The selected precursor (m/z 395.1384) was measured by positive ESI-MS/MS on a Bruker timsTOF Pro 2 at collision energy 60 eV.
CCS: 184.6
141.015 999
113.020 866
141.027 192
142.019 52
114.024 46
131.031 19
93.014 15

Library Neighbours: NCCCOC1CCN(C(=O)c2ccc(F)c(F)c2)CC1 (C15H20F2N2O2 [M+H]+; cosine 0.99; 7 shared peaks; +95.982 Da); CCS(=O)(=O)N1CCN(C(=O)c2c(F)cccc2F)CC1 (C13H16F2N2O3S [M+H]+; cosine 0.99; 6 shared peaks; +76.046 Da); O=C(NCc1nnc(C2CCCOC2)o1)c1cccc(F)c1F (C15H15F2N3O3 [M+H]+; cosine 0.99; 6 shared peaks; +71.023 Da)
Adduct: [M+H]+
Neutral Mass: 394.1304
Candidate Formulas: C20H18F4N2O2 (+1.7 ppm), C19H23ClF4O2 (-2.9 ppm), C10H22F3N6O5P (-7.7 ppm); 155 CHNOPSFCl formulas within 10 ppm
Formula: C20H18F4N2O2
Rdbe: 11
Smiles: CC1CN(C(=O)c2ccc(F)c(F)c2)CCN(C(=O)c2ccc(F)c(F)c2)C1
Name: 1,4-bis(3,4-difluorobenzoyl)-6-methyl-1,4-diazepane
